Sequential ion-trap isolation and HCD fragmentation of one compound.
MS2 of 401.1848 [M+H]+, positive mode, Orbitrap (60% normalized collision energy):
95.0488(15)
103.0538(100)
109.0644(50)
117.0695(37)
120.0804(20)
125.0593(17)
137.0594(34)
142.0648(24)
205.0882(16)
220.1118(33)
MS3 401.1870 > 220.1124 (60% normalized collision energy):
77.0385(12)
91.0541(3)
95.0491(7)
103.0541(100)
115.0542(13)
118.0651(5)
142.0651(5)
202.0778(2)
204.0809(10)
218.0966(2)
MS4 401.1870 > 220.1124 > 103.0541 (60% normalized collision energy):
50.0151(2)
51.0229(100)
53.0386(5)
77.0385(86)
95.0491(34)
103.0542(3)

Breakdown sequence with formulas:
C25H25N2O3+ -(C9H11NO3)-> C16H14N+ -(C8H7N)-> C8H7+
FORMULA: C25H24N2O3
SMILES: COc1ccc(OCC(=O)NCC(c2ccccc2)c2c[nH]c3ccccc23)cc1
